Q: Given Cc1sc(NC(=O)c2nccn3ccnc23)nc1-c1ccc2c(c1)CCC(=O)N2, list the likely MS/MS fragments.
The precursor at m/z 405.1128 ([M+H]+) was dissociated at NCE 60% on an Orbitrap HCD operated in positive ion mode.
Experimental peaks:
high: m/z 120.0552 [C6H6N3+]
mid: m/z 136.0502; 244.0538 [C12H10N3OS+]; 286.0646 [C14H12N3O2S+]
low: m/z 55.0176 [C3H3O+]; 93.0444; 111.0549; 176.0526; 185.0833
